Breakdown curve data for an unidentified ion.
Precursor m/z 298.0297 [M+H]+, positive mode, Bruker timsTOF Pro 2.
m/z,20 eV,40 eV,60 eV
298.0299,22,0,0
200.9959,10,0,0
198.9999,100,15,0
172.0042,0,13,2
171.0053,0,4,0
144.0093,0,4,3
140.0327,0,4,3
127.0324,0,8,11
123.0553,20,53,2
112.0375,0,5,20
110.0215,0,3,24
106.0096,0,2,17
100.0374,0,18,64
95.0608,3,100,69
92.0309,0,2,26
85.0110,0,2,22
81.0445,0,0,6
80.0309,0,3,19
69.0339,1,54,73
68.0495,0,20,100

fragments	198.9999 C7H7N2OS2+, 172.0042 C4H5F3NOS+, 127.0324 C5H7N2S+, 112.0375 C3H5F3N+, 110.0215 C3H3F3N+, 106.0096 C3H2F2NO+, 100.0374 C2H5F3N+, 92.0309 C3H4F2N+
formula	C9H10F3N3OS2
smiles	O=C(CSc1nnc(C2CC2)s1)NCC(F)(F)F
